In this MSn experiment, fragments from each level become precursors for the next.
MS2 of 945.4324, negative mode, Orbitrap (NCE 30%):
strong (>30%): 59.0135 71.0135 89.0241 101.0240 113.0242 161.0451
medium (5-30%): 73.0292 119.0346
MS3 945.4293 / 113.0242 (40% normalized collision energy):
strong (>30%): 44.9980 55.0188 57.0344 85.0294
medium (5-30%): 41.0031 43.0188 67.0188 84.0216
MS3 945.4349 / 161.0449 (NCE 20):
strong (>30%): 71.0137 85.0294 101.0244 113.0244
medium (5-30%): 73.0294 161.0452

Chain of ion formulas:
C45H69O21-, minus C40H64O18 gives C5H5O3-
C45H69O21-, minus C39H60O16 gives C6H9O5-
ADDUCT	[M+HCOO]-
FORMULA	C44H68O19
NP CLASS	Terpenoids / Steroids
SMILES	COC1CC(OC2CCC3(C)C(CCC4C3CCC3(C)C(C5=CC(=O)OC5)C(OC(C)=O)CC43O)C2)OC(C)C1OC1OC(COC2OC(CO)C(O)C(O)C2O)C(O)C(O)C1O
NAME	challenge-055
